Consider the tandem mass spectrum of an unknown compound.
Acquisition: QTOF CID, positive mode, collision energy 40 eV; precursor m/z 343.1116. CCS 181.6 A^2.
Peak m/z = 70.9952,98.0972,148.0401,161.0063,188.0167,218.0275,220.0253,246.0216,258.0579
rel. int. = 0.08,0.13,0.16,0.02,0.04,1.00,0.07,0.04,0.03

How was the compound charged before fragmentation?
[M+H]+
Elemental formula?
C18H18N2O3S
So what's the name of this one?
2-[2-(1,3-dioxaindan-5-yl)-1,3-thiazol-4-yl]-N,N-bis(prop-2-en-1-yl)acetamide
Structure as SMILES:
C=CCN(CC=C)C(=O)Cc1csc(-c2ccc3c(c2)OCO3)n1
